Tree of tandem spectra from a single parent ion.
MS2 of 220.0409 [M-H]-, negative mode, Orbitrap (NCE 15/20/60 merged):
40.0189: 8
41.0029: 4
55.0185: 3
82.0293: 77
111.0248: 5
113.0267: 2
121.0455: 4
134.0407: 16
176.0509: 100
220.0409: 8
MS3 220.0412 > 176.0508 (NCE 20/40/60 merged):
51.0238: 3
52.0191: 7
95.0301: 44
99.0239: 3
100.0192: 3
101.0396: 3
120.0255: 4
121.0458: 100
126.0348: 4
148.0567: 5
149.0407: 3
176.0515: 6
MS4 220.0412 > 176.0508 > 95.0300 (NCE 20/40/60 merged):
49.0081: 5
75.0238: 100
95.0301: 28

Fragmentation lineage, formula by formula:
C11H7FNO3- -(CO2)-> C10H7FNO- -(C4H3NO)-> C6H4F-
Deduce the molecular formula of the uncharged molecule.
C11H8FNO3
Structure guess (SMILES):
c1cc(F)ccc1-c1noc(C)c1C(=O)O
